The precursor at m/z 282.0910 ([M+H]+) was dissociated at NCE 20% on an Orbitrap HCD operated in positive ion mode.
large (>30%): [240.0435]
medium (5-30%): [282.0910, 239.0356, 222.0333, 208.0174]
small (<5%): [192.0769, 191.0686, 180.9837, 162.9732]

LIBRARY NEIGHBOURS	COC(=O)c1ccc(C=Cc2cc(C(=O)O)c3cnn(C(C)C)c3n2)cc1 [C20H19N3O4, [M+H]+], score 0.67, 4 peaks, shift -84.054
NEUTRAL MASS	281.0834
CANDIDATE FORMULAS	C10H9F2N7O (+0.2 ppm), C6H14F3N3O6 (+0.9 ppm), C12H15N3O3S (+1.1 ppm), C20H11NO (-1.2 ppm), C15H11F4N (+3.4 ppm); 17 CHNOPSFCl formulas within 5 ppm
FORMULA	C12H15N3O3S
CLASS	Benzimidazoles
SMILES	CCC[S+]([O-])c1ccc2nc(NC(=O)OC)[nH]c2c1
NAME	Ricobendazole
